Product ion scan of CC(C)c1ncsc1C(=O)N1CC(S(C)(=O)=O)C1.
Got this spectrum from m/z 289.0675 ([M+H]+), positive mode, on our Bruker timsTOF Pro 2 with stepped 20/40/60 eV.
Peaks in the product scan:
85.0114 3
97.0114 4
98.0067 3
99.0204 13
112.0221 18
124.0221 3
126.0378 9
134.0970 3
136.0220 2
152.0170 3
153.0561 3
154.0325 13
169.0437 4
183.0598 3
195.0592 4
289.0686 100
